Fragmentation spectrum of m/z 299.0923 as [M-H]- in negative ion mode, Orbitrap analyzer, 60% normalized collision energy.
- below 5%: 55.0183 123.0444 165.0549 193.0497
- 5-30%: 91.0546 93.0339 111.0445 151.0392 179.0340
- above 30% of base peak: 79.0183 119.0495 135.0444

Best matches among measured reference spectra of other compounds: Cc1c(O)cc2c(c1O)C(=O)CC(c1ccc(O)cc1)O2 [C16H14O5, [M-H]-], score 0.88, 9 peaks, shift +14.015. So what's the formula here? C17H16O5. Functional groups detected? ketone; phenol; benzene ring. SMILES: Cc1c(O)c(C)c2c(c1O)C(=O)CC(c1ccc(O)cc1)O2. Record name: Farrerol. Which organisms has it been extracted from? Rhododendron dauricum, Rhododendron farrerae and others.
